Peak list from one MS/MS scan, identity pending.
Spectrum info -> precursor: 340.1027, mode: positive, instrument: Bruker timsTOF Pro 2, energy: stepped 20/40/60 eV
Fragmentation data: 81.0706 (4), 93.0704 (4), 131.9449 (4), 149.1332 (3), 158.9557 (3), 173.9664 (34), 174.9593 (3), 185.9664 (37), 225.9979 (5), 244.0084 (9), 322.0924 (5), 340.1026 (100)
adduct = [M+H]+
neutral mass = 339.0946
precursor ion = C15H23BrN3O+
fragments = 322.0924 C15H21BrN3+, 244.0084 C8H11BrN3O+, 225.9979 C8H9BrN3+, 185.9664 C5H5BrN3+, 173.9664 C4H5BrN3+
neutral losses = H2O (water) to 322.0924
formula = C15H22BrN3O
rdbe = 6
groups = alcohol; aniline nitrogen; pyrrolidine; pyrimidine; aryl bromide
smiles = CC1(O)CCCCC1C1CCCN1c1ncncc1Br
